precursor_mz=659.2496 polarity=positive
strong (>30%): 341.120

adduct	[2M+Na]+
formula	C16H16F2N4O
instrument	Bruker timsTOF Pro 2
collision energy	20 eV
ccs	239.2
